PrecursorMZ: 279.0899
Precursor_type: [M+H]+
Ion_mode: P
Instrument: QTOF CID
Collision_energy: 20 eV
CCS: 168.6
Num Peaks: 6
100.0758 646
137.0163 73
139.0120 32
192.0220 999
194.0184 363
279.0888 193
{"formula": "C14H15ClN2O2", "smiles": "Clc1cccc(-c2cnc(CN3CCOCC3)o2)c1"}
